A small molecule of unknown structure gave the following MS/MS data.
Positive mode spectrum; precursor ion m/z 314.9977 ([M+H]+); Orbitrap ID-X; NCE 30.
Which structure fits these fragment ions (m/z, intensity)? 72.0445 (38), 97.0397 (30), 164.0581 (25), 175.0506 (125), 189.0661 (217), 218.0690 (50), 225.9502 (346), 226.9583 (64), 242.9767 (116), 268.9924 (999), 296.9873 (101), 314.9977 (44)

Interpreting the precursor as [M+H]+ gives M = 314.9977 - 1.0073, i.e. 313.9904 Da.
Elemental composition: C11H11BrN2O4, +0.7 ppm, RDBE 7.
How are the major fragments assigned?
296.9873 C11H10BrN2O3+, loss of water (H2O)
268.9924 C10H10BrN2O2+, loss of CH2O2
242.9767 C8H8BrN2O2+, loss of C3H4O2
226.9583 C8H6BrNO2+, loss of C3H6NO2
225.9502 C8H5BrNO2+, loss of C3H7NO2
189.0661 C10H9N2O2+, loss of CH3BrO2
175.0506 C9H7N2O2+, loss of C2H5BrO2
Candidate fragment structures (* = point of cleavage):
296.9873 *C(C)C(=O)NN=Cc1cc2c(cc1Br)OCO2
268.9924 *c1cc(Br)c(C=NNC(=O)C(C)O)cc1*
242.9767 *NN=Cc1cc2c(cc1Br)OCO2
226.9583 *N=Cc1cc2c(cc1Br)OCO2
Taken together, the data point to N'-[(6-bromo-1,3-benzodioxol-5-yl)methylene]-2-hydroxypropanohydrazide (C11H11BrN2O4; CC(O)C(=O)NN=Cc1cc2c(cc1Br)OCO2).
